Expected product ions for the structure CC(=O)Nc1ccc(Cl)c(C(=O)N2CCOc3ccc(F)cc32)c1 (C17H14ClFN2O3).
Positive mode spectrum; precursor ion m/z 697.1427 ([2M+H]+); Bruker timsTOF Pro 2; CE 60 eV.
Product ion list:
# big peaks [> 30 %]
196.016
# mid-size peaks [5–30 %]
152.051, 197.015, 349.075
# small peaks [≤ 5 %]
168.021
